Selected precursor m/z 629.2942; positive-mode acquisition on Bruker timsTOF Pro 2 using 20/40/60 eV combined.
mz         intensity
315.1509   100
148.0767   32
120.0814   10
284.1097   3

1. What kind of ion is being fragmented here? [2M+H]+
2. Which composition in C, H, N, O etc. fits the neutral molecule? C18H19FN2O2
3. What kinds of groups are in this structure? amide; benzene ring; aryl fluoride
4. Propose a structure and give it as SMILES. CNC(=O)c1ccc(CN(C)C(=O)Cc2ccccc2F)cc1
